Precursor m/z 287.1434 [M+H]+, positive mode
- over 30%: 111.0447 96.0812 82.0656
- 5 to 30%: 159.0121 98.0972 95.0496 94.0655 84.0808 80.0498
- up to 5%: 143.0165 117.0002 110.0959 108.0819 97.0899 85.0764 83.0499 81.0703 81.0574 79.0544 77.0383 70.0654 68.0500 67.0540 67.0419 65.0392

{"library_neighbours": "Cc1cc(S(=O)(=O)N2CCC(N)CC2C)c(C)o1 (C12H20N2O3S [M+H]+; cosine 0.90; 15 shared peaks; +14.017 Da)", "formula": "C13H22N2O3S", "fragments": "96.0812 C6H10N+, 84.0808 C5H10N+, 82.0656 C5H8N+", "diagnostic_ions": "84.0808 = tetrahydropyridinium (piperidine type)", "name": "({1-[(2,5-dimethylfuran-3-yl)sulfonyl]piperidin-3-yl}methyl)(methyl)amine", "smiles": "CNCC1CCCN(S(=O)(=O)c2cc(C)oc2C)C1", "instrument": "Bruker timsTOF Pro 2", "collision_energy": "60 eV", "ccs": "165.3"}
